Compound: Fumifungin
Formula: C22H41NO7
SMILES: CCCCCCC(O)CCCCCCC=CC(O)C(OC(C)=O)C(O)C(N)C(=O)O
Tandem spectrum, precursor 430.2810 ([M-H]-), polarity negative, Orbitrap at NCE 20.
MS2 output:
430.2790 77
158.0453 3
140.0348 15
116.0348 100
74.0243 6
